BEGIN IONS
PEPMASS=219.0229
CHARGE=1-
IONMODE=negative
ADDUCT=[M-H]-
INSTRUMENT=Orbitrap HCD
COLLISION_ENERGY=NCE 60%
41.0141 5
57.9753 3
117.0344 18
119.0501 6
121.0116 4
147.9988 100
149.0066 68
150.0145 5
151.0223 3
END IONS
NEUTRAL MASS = 220.0306
FORMULA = C10H8N2O2S
FRAGMENTS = 150.0145 C8H6OS-; 149.0066 C8H5OS-; 147.9988 C8H4OS-; 121.0116 C7H5S-; 119.0501 C8H7O-; 117.0344 C8H5O-; 41.0141 CHN2-
RDBE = 8
CLASS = 1-hydroxy-2-unsubstituted benzenoids
GROUPS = phenol; thioether; benzene ring
SMILES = NC1=NC(=O)C(=Cc2ccc(O)cc2)S1
NAME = Z-5-(4-Hydroxybenzylidene)-2-imino-1,3-thiazolidin-4-one
